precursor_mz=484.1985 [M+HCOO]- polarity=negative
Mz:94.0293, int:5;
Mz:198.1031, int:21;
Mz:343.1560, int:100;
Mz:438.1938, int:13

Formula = C26H25N5O2
Precursor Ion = C27H26N5O4-
Neutral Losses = CH2O2 (formic acid from the adduct) to 438.1938
Smiles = O=C(Nc1cc(C2CC2)nn1-c1ccccc1)NC(Cn1ccccc1=O)c1ccccc1
Instrument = Orbitrap ID-X
Collision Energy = NCE 15%
